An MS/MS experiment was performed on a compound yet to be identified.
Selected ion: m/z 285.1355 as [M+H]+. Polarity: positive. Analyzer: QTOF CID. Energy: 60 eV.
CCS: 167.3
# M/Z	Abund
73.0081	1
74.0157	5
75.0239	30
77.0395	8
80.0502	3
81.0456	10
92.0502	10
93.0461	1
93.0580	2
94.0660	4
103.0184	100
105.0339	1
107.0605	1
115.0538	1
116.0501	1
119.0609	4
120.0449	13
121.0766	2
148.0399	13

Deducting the [M+H]+ adduct from the precursor gives 285.1355 - 1.0073 = 284.1282 Da.
Candidates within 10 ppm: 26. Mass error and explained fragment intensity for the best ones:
C12H17FN4O3 -0.9 ppm, 100%
C15H16N4O2 +3.2 ppm, 100%
C10H17ClN8 +6.2 ppm, 100%
The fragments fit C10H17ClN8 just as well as C15H16N4O2, but the true formula is C15H16N4O2 (+3.2 ppm, RDBE 10).
Product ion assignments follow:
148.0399 C8H6NO2+, loss of C7H11N3
120.0449 C7H6NO+, loss of C8H11N3O
119.0609 C7H7N2+, loss of C8H10N2O2
103.0184 C7H3O+, loss of C8H14N4O
92.0502 C6H6N+, loss of C9H11N3O2
81.0456 C4H5N2+, loss of C11H12N2O2
77.0395 C6H5+, loss of C9H12N4O2; phenyl
75.0239 C6H3+, loss of C9H14N4O2
74.0157 C6H2+, loss of C9H15N4O2
ID: NC(=O)c1ccc(C(=O)N2CCCC2c2cn[nH]c2)cc1  FORMULA: C15H16N4O2
